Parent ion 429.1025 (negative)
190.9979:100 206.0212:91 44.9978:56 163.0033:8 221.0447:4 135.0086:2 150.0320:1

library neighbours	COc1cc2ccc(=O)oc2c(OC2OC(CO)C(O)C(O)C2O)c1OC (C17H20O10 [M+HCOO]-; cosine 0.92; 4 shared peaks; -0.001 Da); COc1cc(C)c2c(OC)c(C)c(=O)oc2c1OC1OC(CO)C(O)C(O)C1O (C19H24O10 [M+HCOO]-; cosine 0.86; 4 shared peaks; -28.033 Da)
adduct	[M+HCOO]-
candidate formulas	C12H21ClN4O8 (-1.3 ppm), C16H21ClF4N2S (-1.9 ppm), C10H16F3N8O3P (+2.1 ppm), C12H24Cl2F2N2O5 (+3.3 ppm), C17H20O10 (-3.5 ppm); 83 CHNOPSFCl formulas within 5 ppm
formula	C17H20O10
fragments	221.0447 C11H9O5-; 206.0212 C10H6O5-; 44.9978 CHO2-
class	Coumarins and derivatives / Coumarin glycosides
np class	Shikimates and Phenylpropanoids > Coumarins > Simple coumarins
smiles	c1(OC)c(OC2OC(CO)C(O)C(O)C2O)c(OC)cc2ccc(=O)oc12
name	Calycanthoside
reported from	Eleutherococcus senticosus, Salsola laricifolia, Artemisia minor
instrument	Orbitrap ID-X
collision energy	NCE 60%
